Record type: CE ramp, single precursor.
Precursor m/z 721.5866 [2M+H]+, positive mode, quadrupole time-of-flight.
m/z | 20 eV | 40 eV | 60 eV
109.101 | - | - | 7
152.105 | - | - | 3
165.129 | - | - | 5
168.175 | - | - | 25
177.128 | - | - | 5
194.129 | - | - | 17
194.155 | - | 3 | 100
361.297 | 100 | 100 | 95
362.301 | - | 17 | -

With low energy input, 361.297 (C21H37N4O+) is the prominent product ion; with high energy input, 194.155 (C12H20NO+) is.
1. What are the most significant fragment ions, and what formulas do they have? 361.297 C21H37N4O+; 194.155 C12H20NO+; 194.129 C10H16N3O+; 168.175 C11H22N+
2. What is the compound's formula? C21H36N4O
3. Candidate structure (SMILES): Cc1nn(C)c(C)c1CCCNC(=O)N1CCCC2(CCCCC2)CC1
